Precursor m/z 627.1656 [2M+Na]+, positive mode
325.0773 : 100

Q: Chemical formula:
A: C13H13F3N2O3
Q: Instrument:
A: Bruker timsTOF Pro 2
Q: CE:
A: 20 eV
Q: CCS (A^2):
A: 247.0
